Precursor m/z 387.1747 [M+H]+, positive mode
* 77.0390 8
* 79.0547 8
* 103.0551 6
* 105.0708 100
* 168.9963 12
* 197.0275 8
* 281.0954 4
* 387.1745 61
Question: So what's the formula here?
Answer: C21H26N2O3S
Question: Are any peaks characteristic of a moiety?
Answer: 77.0390 = phenyl
Question: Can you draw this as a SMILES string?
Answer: CCS(=O)(=O)c1ccccc1C(=O)N1CCN(Cc2ccccc2C)CC1
Question: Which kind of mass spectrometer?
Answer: Bruker timsTOF Pro 2
Question: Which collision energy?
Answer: stepped 20/40/60 eV
Question: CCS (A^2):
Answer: 185.3
